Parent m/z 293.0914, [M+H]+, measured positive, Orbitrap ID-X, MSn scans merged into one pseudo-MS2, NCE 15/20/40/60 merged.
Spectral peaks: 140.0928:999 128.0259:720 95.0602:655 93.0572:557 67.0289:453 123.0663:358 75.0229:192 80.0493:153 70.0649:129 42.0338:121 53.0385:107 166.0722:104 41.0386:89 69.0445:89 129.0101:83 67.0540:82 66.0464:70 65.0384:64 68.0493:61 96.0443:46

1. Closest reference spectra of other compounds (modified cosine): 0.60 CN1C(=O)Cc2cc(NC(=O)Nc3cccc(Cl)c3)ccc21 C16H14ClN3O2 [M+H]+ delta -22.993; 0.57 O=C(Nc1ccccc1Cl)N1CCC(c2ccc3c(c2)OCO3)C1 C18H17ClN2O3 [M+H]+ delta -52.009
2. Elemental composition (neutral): C12H13ClN6O
3. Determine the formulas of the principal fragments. 140.0928 C5H10N5+; 128.0259 C6H7ClN+; 123.0663 C5H7N4+; 95.0602 C5H7N2+; 93.0572 C6H7N+; 80.0493 C5H6N+; 75.0229 C6H3+; 70.0649 C4H8N+
4. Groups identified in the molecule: urea, benzene ring, aryl chloride
5. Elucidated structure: O=C(Nc1cccc(Cl)c1)NC1(c2nn[nH]n2)CCC1
